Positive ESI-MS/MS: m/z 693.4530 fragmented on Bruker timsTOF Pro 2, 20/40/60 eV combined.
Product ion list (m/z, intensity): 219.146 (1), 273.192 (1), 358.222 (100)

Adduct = [2M+Na]+
Formula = C17H29N5O2
Fragments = 358.222 C17H29N5NaO2+
Smiles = O=C(CCN1CCC(O)(Cn2ccnn2)C1)NCC1CCCCC1
Name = N-(cyclohexylmethyl)-3-{3-hydroxy-3-[(1H-1,2,3-triazol-1-yl)methyl]pyrrolidin-1-yl}propanamide
